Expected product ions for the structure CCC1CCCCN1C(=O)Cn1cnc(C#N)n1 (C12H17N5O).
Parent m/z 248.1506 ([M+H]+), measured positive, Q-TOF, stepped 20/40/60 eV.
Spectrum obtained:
- (84.081;7)
- (95.086;9)
- (97.102;4)
- (98.098;4)
- (112.113;100)
- (126.128;21)
- (152.057;8)
- (154.123;42)
- (164.058;8)
- (248.152;48)
